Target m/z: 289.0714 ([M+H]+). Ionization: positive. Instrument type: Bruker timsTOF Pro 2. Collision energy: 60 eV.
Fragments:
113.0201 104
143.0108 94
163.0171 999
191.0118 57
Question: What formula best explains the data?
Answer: C11H8F4N4O
Question: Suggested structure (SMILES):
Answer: Cc1nc(NC(=O)c2ccc(F)cc2C(F)(F)F)n[nH]1
